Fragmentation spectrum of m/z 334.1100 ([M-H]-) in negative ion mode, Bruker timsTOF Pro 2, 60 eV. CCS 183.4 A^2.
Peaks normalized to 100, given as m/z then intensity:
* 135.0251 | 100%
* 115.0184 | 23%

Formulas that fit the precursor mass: C17H18FNO5 (+1.1 ppm), C9H22FN3O7S (+3.1 ppm), C11H16F3N7S (+9.8 ppm); 66 CHNOPSFCl formulas within 10 ppm
What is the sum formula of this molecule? C17H18FNO5
double_bond_equivalents: 9
Detected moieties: carboxylic acid; amide; benzene ring; furan; aryl fluoride
Which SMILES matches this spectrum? O=C(O)CCN(C(=O)c1cc2cc(F)ccc2o1)C1CCOCC1
